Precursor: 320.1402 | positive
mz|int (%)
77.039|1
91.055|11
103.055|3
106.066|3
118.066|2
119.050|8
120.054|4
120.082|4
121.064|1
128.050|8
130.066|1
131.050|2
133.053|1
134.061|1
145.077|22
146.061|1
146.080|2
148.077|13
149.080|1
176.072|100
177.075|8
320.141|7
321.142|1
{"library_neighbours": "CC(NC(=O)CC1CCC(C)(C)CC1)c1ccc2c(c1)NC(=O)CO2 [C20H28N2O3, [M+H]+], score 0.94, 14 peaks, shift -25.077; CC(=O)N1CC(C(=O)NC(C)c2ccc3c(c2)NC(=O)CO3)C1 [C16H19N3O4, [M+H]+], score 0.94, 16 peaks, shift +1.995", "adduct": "[M+H]+", "formula": "C19H17N3O2", "groups": "lactam; benzene ring; pyridine", "smiles": "C1(=O)COc2ccc(C(C)Nc3ccc4ccccc4n3)cc2N1", "instrument": "Bruker timsTOF Pro 2", "collision_energy": "20/40/60 eV combined", "ccs": "176.9"}
